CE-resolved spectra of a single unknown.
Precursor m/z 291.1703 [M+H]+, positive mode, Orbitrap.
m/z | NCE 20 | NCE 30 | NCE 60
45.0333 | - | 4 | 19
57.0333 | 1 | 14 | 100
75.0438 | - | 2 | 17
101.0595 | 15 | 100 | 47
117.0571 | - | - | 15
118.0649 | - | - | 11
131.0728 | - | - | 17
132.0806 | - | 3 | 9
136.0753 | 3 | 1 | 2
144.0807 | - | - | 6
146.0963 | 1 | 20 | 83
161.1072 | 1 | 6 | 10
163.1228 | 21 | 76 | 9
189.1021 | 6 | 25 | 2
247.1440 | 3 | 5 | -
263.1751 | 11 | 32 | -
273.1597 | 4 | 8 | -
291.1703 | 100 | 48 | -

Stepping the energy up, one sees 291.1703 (C16H23N2O3+) lose its lead to 57.0333 (C3H5O+).
formula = C16H22N2O3
smiles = CC1OCCOC1C(=O)N1CCC(c2ccccn2)CC1
